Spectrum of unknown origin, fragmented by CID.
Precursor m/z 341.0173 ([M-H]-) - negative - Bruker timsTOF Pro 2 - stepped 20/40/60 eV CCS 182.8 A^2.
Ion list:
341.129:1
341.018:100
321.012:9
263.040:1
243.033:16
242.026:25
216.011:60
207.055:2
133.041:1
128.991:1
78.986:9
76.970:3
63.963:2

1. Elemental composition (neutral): C14H12ClFN2O3S
2. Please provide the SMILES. CS(=O)(=O)Nc1ccc(NC(=O)c2ccc(Cl)cc2F)cc1
